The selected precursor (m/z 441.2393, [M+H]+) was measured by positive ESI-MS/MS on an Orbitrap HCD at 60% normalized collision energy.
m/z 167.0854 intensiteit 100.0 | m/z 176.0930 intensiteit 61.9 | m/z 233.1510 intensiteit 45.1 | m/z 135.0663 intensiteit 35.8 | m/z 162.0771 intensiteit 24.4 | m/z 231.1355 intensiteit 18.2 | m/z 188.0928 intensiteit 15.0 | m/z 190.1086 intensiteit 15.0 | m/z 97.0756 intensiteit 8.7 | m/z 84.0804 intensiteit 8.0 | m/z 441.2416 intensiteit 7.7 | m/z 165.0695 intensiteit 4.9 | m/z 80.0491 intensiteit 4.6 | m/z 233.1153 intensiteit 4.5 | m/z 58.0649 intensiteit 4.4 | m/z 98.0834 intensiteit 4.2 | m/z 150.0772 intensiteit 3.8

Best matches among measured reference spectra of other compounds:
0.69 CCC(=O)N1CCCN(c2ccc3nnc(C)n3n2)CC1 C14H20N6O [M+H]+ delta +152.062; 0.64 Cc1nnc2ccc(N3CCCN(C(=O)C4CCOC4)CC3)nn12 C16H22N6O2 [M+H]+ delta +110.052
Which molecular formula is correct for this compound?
C26H28N6O
RDBE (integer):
16
Tentative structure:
c1ccc(C(CC(=O)N2CCCN(c3ccc4nnc(C)n4n3)CC2)c2ccccc2)cc1
